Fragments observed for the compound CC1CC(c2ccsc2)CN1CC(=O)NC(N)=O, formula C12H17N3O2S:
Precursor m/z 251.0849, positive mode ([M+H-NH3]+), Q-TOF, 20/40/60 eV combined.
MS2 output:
big peaks	97.011 [C5H5S+]; 180.085 [C10H14NS+]; 251.086 [C12H15N2O2S+]
mid-size peaks	77.039 [C6H5+]; 99.056 [C4H7N2O+]; 111.027 [C6H7S+]; 117.071; 127.051 [C5H7N2O2+]; 138.038 [C7H8NS+]; 151.058 [C9H11S+]; 182.079
small peaks	67.055 [C5H7+]
